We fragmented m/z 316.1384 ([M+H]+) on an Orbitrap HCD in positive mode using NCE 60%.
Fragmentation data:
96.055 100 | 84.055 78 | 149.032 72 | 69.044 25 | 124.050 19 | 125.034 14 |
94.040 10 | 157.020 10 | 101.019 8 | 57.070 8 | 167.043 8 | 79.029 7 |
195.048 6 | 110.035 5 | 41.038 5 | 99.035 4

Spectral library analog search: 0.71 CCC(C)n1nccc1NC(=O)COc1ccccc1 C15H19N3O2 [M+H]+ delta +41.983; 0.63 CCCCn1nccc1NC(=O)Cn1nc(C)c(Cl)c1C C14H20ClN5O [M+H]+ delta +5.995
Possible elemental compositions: C13H16F3N5O (+1.4 ppm), C13H24F3NS2 (+2.8 ppm), C10H23ClFN5OS (+4.9 ppm); 19 CHNOPSFCl formulas within 5 ppm
Anyone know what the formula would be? C13H16F3N5O
What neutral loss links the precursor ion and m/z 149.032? C8H13N3O
SMILES: CCCCn1nccc1NC(=O)Cn1ccc(C(F)(F)F)n1
